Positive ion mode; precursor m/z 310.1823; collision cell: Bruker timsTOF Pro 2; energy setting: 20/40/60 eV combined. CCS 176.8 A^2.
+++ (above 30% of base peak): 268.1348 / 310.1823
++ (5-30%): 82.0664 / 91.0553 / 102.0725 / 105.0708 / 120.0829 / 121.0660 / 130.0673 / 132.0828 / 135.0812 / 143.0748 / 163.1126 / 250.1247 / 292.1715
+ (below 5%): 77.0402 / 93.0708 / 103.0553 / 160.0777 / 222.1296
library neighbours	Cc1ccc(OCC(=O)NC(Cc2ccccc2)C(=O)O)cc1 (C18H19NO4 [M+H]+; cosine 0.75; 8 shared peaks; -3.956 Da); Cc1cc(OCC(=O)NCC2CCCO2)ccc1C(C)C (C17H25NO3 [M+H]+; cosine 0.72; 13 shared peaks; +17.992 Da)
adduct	[M+H]+
candidate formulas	C17H24FNO3 (+3.2 ppm), C15H26F3NS (+3.9 ppm), C11H25FN5O2P (+6.6 ppm), C14H28FNO3S (-7.7 ppm); 19 CHNOPSFCl formulas within 10 ppm
formula	C17H24FNO3
precursor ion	C17H25FNO3+
fragments	268.1348 C14H19FNO3+, 132.0828 C6H11FNO+, 102.0725 C5H9FN+
smiles	C1C(F)CN(C(=O)COc2cc(C)ccc2C(C)C)C1CO
